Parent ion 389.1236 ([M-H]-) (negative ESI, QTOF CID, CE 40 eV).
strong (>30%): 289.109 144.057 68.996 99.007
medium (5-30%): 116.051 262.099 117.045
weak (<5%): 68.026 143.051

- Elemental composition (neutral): C19H17F3N4O2
- Which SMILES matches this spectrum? O=C(NCc1ccc(COCC(F)(F)F)cc1)c1ccc(-n2cncn2)cc1
